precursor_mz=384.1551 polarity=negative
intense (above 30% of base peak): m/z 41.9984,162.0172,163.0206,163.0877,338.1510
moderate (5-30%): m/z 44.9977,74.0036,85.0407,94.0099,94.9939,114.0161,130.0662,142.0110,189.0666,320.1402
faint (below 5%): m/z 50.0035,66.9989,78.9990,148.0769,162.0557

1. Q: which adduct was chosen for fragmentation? [M+HCOO]-
2. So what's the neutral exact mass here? 339.1583
3. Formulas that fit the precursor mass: C12H26N3O6P (+2.9 ppm), C11H22F5N3O3 (-3.6 ppm), C19H21N3O3 (-4.1 ppm), C7H18F5N9O (+4.3 ppm), C11H23ClFN7O2 (-5.0 ppm); 25 CHNOPSFCl formulas within 5 ppm
4. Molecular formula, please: C19H21N3O3
5. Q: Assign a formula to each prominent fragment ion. 338.1510 C19H20N3O3-; 320.1402 C19H18N3O2-; 189.0666 C10H9N2O2-; 163.0877 C9H11N2O-; 148.0769 C9H10NO-; 130.0662 C9H8N-; 85.0407 C3H5N2O-; 41.9984 CNO-
6. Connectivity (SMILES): C(CNC(=O)c1ccccc1)NC(=O)NC1c2ccccc2CC1O
7. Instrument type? Orbitrap ID-X, MSn scans merged into one pseudo-MS2
8. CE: merged NCE 15/20/40/60
